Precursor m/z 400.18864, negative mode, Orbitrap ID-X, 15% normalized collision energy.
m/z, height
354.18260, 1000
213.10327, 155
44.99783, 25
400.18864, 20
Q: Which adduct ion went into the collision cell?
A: [M+HCOO]-
Q: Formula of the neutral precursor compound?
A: C20H25N3O3
Q: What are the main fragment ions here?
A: 354.18260 C20H24N3O3-; 213.10327 C13H13N2O-
Q: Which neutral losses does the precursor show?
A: CH2O2 (formic acid from the adduct) to 354.18260
Q: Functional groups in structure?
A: urea, benzene ring, pyridine
Q: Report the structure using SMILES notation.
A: Cc1cccc(Oc2ccc(NC(=O)NC3(C)CCOCC3)cn2)c1C
